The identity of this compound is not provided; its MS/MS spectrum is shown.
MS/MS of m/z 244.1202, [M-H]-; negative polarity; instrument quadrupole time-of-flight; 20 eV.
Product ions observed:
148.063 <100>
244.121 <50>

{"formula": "C12H15N5O", "smiles": "Cc1cc(NC2C=CC(CO)C2)n2ncnc2n1"}
